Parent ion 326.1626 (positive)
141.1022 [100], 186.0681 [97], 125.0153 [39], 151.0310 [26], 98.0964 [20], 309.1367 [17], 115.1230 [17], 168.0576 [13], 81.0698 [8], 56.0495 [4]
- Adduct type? [M+H]+
- Formula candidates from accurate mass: C14H20FN5O3 (+0.9 ppm), C16H24ClN3O2 (-1.2 ppm), C12H22F3N5S (+1.6 ppm), C13H25ClFN3O3 (-4.7 ppm); 14 CHNOPSFCl formulas within 5 ppm
- Best-fit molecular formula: C16H24ClN3O2
- Major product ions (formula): 186.0681 C9H13ClNO+; 141.1022 C7H13N2O+; 125.0153 C7H6Cl+
- Signature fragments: 125.0153 = chlorobenzyl
- Predicted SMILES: NC1CCCC1CNC(=O)NCC(CO)c1ccc(Cl)cc1
- Which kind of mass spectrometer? Orbitrap ID-X
- Collision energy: NCE 30%
